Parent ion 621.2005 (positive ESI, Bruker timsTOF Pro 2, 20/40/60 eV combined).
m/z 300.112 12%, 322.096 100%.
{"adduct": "[2M+Na]+", "neutral_mass": "299.1059", "formula": "C19H13N3O"}
